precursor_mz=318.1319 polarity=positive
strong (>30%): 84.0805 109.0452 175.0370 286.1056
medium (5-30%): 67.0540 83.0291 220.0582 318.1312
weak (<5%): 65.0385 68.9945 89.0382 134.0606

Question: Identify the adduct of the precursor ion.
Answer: [M+H]+
Question: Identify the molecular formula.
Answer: C15H18F3NO3
Question: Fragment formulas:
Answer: 286.1056 C14H15F3NO2+, 220.0582 C9H9F3NO2+, 175.0370 C8H6F3O+, 84.0805 C5H10N+, 67.0540 C5H7+
Question: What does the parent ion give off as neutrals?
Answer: CH4O (methanol) to 286.1056
Question: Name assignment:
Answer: N-[(1R,2S)-2-(methoxymethyl)cyclobutyl]-2-[3-(trifluoromethoxy)phenyl]acetamide
Question: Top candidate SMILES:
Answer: COCC1CCC1NC(=O)Cc1cccc(OC(F)(F)F)c1
Question: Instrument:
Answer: Bruker timsTOF Pro 2
Question: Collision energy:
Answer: 20/40/60 eV combined
Question: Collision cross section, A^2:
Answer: 167.1
